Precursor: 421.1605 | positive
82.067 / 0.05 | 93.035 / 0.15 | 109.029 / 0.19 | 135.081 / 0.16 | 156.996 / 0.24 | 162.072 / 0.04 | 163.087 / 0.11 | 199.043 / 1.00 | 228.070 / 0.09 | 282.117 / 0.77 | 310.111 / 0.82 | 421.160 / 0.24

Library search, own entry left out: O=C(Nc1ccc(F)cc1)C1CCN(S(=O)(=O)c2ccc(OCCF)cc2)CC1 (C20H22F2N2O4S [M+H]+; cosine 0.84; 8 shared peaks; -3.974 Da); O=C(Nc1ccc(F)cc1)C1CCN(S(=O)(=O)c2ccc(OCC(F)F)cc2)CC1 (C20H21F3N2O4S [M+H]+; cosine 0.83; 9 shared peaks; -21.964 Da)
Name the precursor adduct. [M+H]+
What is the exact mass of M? 420.1519
What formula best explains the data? C21H25FN2O4S
Give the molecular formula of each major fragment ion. 310.111 C15H20NO4S+; 162.072 C10H9FN+; 82.067 C5H8N+
Which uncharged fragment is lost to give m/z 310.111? C6H6FN
Notes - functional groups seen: amide; sulfonamide; benzene ring; piperidine; aryl fluoride
Proposed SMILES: CCCOc1ccc(S(=O)(=O)N2CCC(C(=O)Nc3ccc(F)cc3)CC2)cc1
Instrument: Bruker timsTOF Pro 2
Collision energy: 20/40/60 eV combined
CCS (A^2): 202.8
